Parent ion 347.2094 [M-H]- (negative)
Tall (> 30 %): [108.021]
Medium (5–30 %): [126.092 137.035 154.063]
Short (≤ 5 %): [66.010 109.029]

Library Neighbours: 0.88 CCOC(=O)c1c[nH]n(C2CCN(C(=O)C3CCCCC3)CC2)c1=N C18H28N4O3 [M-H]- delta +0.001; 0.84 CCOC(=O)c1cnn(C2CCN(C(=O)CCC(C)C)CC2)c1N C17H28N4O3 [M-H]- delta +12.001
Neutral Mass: 348.2161
Formula: C18H28N4O3
Smiles: C1(CC(=O)N2CCC(n3[nH]cc(C(=O)OCC)c3=N)CC2)CCCC1
Name: ethyl 2-[1-(2-cyclopentylacetyl)piperidin-4-yl]-3-imino-2,3-dihydro-1H-pyrazole-4-carboxylate
Instrument: Bruker timsTOF Pro 2
Collision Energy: 60 eV
Ccs: 198.3
